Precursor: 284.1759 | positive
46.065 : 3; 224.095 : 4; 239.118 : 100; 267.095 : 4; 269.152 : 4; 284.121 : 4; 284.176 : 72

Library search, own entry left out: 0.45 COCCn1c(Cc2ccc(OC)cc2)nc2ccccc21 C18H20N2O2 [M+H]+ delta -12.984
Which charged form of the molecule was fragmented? [M+H]+
Q: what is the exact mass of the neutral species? 283.1685
Formula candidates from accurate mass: C17H21N3O (+0.6 ppm), C7H19F2N9O (+2.0 ppm), C9H25N5O3S (+2.9 ppm); 5 CHNOPSFCl formulas within 5 ppm
Predicted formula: C17H21N3O
Classification: Benzenoids > Benzene and substituted derivatives > Biphenyls and derivatives
Annotation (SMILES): CN(C)C(=O)Nc1cccc(-c2ccc(N(C)C)cc2)c1
What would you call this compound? Atglistatin
Instrument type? Orbitrap ID-X
Collision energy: NCE 20
